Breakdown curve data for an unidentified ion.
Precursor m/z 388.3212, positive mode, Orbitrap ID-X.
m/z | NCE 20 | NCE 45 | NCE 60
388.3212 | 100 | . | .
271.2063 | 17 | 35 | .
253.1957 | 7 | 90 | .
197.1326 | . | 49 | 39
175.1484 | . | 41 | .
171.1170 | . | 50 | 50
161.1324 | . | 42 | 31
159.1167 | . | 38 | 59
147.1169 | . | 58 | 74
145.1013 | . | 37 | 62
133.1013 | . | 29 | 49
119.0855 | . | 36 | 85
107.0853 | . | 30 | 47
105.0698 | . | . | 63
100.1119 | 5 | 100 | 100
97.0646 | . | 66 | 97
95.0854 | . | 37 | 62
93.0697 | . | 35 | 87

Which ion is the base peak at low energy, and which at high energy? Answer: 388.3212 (C25H42NO2+) and 100.1119 (C6H14N+), respectively.
1. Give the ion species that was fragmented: [M+H]+
2. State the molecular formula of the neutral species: C25H41NO2
3. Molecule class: Androstane steroids
4. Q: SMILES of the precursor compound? C12(C)CCC3C(CC=C4CC(OCCN(CC)CC)CCC43C)C1CCC2=O
